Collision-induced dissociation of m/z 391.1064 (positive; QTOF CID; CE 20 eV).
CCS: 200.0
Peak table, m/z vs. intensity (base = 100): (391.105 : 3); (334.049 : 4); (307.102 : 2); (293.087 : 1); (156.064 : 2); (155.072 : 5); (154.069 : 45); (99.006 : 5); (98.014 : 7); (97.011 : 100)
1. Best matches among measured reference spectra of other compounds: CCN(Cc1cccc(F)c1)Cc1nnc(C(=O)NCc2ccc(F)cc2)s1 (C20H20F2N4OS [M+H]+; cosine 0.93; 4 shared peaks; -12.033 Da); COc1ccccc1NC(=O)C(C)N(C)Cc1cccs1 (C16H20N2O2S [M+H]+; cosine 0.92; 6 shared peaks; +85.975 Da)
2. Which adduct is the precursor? [M+H]+
3. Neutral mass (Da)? 390.0984
4. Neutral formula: C18H19FN4OS2
5. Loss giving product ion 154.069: C10H8FN3OS
6. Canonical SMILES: CCN(Cc1cccs1)Cc1nnc(C(=O)NCc2ccc(F)cc2)s1
7. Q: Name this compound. 5-({ethyl[(thiophen-2-yl)methyl]amino}methyl)-N-[(4-fluorophenyl)methyl]-1,3,4-thiadiazole-2-carboxamide
